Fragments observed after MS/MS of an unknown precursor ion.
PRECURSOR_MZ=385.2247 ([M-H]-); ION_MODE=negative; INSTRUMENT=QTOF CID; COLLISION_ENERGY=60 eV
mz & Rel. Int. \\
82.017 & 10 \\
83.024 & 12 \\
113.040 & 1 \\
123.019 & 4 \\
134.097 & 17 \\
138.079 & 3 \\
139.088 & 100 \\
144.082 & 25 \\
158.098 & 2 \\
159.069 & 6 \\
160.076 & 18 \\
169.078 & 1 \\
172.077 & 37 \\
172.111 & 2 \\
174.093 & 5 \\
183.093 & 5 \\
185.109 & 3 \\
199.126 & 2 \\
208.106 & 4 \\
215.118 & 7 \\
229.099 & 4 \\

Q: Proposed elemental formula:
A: C21H30N4O3
Q: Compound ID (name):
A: N-(3-tert-butyl-1,2-oxazol-5-yl)-2-[methyl({[(2,4,6-trimethylphenyl)carbamoyl]methyl})amino]acetamide
Q: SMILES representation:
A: Cc1cc(C)c(NC(=O)CN(C)CC(=O)Nc2cc(C(C)(C)C)no2)c(C)c1
